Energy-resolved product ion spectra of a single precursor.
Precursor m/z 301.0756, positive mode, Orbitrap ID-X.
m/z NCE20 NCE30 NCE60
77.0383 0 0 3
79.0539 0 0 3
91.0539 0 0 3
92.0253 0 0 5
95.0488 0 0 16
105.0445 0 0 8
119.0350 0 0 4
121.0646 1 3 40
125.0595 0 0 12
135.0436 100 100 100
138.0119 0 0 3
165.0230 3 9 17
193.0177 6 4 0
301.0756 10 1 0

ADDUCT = [M+H]+
FRAGMENTS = 165.0230 C6H5N4S+, 135.0436 C8H7O2+, 121.0646 C8H9O+, 95.0488 C6H7O+
FORMULA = C14H12N4O2S
SMILES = COc1ccc(C(=O)CSc2ncnc3nc[nH]c23)cc1
